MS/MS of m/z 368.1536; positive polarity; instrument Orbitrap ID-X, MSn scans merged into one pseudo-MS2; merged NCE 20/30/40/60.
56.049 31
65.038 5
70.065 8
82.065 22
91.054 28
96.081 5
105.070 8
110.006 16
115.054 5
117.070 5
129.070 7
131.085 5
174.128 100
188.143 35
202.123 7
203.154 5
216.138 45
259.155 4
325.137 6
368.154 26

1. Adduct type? [M+H]+
2. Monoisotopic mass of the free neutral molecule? 367.1467
3. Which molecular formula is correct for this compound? C19H21N5OS
4. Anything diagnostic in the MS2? 91.054 = benzyl/tropylium
5. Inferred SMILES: O=C(Cn1nnnc1-c1ccsc1)N1CCC(Cc2ccccc2)CC1
